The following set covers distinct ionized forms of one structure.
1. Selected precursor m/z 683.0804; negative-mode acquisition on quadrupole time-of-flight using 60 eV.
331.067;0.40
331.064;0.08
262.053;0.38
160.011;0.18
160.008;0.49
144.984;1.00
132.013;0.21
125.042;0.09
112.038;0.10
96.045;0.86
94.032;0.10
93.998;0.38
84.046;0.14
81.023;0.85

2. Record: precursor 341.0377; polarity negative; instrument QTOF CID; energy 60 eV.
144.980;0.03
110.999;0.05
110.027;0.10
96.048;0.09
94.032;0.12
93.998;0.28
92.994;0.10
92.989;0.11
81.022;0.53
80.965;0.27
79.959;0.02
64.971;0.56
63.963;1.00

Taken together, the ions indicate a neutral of 342.0438 from 683.0804 as [2M-H]-, 342.0450 from 341.0377 as [M-H]-.
{"formula": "C14H15ClN2O4S", "fragments": "from the [M-H]- precursor, 110.999 C6H4Cl-, 93.998 CH4NO2S-, 92.989 CH3NO2S-, 64.971 HO2S-, 63.963 O2S-", "smiles": "CNS(=O)(=O)c1ccc(C(=O)NC(C)c2ccc(Cl)cc2)o1"}
